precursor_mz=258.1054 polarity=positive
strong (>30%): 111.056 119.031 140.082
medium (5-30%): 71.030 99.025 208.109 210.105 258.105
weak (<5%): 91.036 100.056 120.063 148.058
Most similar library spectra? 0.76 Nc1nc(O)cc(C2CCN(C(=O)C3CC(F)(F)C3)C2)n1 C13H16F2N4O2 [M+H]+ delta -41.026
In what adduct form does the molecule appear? [M+H]+
Elemental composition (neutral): C11H13F2N3O2
Major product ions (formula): 140.082 C6H10N3O+; 119.031 C5H5F2O+; 111.056 C5H7N2O+
Library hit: 5-[1-(2,2-difluoro-3-methylcyclopropanecarbonyl)azetidin-3-yl]-3-methyl-1,2,4-oxadiazole
Resolved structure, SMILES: Cc1noc(C2CN(C(=O)C3C(C)C3(F)F)C2)n1
Which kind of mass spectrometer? Bruker timsTOF Pro 2
Collision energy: 20 eV
Collision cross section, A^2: 157.4
